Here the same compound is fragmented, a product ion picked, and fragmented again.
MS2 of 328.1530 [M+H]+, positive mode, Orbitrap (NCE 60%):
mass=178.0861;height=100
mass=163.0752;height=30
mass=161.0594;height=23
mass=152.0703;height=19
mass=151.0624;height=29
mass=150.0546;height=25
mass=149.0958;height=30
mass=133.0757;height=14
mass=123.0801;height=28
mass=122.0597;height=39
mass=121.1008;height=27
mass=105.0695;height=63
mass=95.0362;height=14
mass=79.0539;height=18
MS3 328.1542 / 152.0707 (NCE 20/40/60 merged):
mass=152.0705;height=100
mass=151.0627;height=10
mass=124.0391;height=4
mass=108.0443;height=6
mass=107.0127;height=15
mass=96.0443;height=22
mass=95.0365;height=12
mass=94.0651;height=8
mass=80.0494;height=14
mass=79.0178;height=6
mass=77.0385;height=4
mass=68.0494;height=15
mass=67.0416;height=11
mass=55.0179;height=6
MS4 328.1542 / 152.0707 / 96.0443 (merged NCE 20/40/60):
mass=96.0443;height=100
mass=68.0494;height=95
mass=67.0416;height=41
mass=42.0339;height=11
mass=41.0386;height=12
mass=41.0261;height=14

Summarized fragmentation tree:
C19H22NO4+, minus C11H12O2 gives C8H10NO2+, minus C3H4O gives C5H6NO+
FORMULA: C19H21NO4
SMILES: c1c(C)cc(C)cc1OC(C)C(=O)Nc1ccc2c(c1)OCCO2
NAME: N-(2,3-dihydro-1,4-benzodioxin-6-yl)-2-(3,5-dimethylphenoxy)propanamide
